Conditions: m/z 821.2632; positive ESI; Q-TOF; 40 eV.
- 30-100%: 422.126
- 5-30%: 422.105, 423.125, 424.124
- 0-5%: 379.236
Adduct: [2M+Na]+
Determine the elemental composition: C19H21N5O3S
Key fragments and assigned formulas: 422.126 C19H21N5NaO3S+
